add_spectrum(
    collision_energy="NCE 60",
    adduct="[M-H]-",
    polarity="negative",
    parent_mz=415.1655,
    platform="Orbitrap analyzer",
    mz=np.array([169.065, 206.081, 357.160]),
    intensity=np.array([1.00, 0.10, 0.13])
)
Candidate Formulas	C16H30ClFN2O7 (+0.5 ppm), C26H25FN2S (+1.3 ppm), C25H24N2O4 (-2.0 ppm), C12H23F3N8O5 (-3.8 ppm); 73 CHNOPSFCl formulas within 5 ppm
Formula	C25H24N2O4
Precursor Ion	C25H23N2O4-
Smiles	O=C(COc1ccc(-c2ccccc2)cc1)Nc1ccc(C(=O)N2CCOCC2)cc1
